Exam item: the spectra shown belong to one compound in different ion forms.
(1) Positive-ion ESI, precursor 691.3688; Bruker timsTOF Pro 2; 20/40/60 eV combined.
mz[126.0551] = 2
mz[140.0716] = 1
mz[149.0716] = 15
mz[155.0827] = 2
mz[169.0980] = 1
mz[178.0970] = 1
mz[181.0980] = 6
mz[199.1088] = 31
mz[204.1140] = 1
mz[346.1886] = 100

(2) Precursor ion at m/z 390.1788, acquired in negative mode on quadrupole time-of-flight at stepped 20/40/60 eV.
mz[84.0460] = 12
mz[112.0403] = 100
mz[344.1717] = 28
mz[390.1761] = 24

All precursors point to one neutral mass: 345.1808 from 691.3688 as [2M+H]+; 345.1806 from 390.1788 as [M+HCOO]-.
Which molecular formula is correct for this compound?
C17H23N5O3
Major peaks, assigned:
from the [M+HCOO]- precursor, 344.1717 C17H22N5O3-; 112.0403 C5H6NO2-; 84.0460 C4H6NO-
Elucidated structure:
CNC(=O)C1CC(=O)N(C2CN(C(=O)c3cnn(CC4CC4)c3)C2)C1
